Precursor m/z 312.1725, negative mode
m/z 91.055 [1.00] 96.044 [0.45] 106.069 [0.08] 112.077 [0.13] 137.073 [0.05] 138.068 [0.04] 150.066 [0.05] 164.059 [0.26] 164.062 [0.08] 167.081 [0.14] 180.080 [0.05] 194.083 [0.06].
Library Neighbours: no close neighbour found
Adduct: [M-H]-
Formula: C18H23N3O2
Fragments: 164.059 C8H8N2O2-, 96.044 C5H6NO-, 91.055 C7H7-
Rdbe: 9
Groups: urea, benzene ring
Smiles: C1(c2onc(C)c2NC(=O)N(CC)CCc2ccccc2)CC1
Instrument: Bruker timsTOF Pro 2
Collision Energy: 40 eV
Ccs: 180.3
